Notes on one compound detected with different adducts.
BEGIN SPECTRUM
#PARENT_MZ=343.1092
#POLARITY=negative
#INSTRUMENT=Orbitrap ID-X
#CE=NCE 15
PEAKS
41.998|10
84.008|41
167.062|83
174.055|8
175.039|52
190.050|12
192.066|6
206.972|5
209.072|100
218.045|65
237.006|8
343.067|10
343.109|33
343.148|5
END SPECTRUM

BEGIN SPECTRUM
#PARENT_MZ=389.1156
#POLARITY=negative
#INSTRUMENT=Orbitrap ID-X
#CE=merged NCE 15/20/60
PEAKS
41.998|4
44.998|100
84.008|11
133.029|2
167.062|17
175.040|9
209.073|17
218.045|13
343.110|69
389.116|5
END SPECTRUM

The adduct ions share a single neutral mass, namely 344.1165 from 343.1092 as [M-H]-, 344.1174 from 389.1156 as [M+HCOO]-.
Suggest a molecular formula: C18H17FN2O4. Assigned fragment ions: from the [M-H]- precursor, 218.045 C11H8NO4-, 209.072 C13H9N2O-, 190.050 C10H8NO3-, 175.039 C10H7O3-, 84.008 C3H2NO2-. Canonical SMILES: O=C(NCc1ccc(F)cc1)NCC(O)c1ccc(-c2ccco2)o1.
